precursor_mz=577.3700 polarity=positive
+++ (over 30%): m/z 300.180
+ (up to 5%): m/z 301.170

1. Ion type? [2M+Na]+
2. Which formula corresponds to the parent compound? C14H23N5O
3. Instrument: Bruker timsTOF Pro 2
4. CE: 20 eV
5. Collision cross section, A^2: 237.0
